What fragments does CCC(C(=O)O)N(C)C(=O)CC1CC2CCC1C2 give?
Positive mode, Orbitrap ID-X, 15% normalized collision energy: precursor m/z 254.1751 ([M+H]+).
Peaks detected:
**S [> 30 %]** 118.0858
**M [5–30 %]** 72.0804 109.1008 137.0957 254.1750
